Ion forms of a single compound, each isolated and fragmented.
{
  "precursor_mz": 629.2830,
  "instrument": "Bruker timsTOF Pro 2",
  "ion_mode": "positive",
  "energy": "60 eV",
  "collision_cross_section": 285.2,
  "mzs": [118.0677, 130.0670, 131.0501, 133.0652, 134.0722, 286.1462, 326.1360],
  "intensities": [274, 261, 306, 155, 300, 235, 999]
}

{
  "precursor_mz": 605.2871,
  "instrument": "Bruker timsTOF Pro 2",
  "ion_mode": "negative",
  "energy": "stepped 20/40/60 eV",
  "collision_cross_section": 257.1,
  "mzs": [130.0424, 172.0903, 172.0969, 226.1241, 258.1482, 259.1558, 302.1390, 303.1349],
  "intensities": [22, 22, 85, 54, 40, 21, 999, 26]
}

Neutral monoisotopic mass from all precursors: 303.1469 from 629.2830 as [2M+Na]+; 303.1472 from 605.2871 as [2M-H]-.
{"formula": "C17H21NO4", "fragments": "from the [2M-H]- precursor, 302.1390 C17H20NO4-, 258.1482 C16H20NO2-, 226.1241 C15H16NO-, 172.0969 C8H14NO3-", "smiles": "COCC1(C(=O)O)CCCN(C(=O)C2Cc3ccccc32)C1"}
